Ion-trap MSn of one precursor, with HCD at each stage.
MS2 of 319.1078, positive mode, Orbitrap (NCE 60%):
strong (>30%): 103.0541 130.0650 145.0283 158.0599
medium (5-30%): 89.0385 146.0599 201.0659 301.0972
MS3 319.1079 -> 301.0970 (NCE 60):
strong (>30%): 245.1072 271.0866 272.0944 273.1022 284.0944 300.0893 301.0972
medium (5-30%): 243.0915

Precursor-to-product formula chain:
C19H15N2O3+ -(H2O)-> C19H13N2O2+
{"adduct": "[M+H]+", "formula": "C19H14N2O3", "smiles": "O=C(NCc1cncc(-c2ccoc2)c1)c1cc2ccccc2o1"}
